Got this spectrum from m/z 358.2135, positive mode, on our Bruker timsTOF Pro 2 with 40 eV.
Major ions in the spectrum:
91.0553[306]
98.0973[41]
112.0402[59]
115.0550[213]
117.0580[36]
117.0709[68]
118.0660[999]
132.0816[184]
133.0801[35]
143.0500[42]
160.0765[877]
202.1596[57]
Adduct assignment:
[M+H]+
Identify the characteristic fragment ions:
91.0553 = benzyl/tropylium
State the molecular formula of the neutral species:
C20H27N3O3
What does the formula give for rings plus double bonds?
9
List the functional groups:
amide, tertiary amine, benzene ring, piperidine
Deduced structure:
Cc1cc(OCC(=O)NCc2ccc(CN3CCC(C)CC3)cc2)no1
